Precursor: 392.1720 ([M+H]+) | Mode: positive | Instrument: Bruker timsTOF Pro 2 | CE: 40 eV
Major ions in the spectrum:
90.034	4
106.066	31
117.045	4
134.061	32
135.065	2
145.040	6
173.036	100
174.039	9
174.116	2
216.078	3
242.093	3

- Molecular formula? C21H21N5O3
- Name: 4-({4-[4-(1,2,4-oxadiazol-3-yl)benzoyl]piperazin-1-yl}methyl)benzamide
- Can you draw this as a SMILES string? NC(=O)c1ccc(CN2CCN(C(=O)c3ccc(-c4ncon4)cc3)CC2)cc1
